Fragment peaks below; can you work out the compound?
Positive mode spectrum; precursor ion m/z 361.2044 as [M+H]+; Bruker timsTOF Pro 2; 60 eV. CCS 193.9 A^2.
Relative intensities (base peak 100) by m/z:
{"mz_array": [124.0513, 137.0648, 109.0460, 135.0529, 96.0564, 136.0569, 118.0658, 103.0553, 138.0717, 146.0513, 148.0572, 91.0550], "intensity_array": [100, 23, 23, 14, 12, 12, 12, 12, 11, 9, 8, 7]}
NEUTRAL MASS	360.1962
FORMULA	C19H25FN4O2
GROUPS	urea; benzene ring; morpholine; pyrazole; aryl fluoride
SMILES	C1(c2ccc(F)cc2)CN(C(=O)Nc2cc(C)n(C(C)CC)n2)CCO1
